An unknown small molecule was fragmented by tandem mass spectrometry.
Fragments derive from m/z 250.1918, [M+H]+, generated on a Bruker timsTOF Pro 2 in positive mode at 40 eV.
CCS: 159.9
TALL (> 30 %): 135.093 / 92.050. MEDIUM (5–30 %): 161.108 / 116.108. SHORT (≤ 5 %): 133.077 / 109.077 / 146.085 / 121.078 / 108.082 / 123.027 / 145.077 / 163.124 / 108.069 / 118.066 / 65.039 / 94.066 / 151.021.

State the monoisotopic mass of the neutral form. 249.1841. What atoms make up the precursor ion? C14H24N3O+. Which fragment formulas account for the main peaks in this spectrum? 161.108 C10H13N2+; 135.093 C8H11N2+; 92.050 C6H6N+. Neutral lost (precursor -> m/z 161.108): C4H11NO. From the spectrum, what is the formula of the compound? C14H23N3O. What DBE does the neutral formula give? 5. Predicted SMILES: CCC(CO)N1CCN(c2cccc(C)n2)CC1.
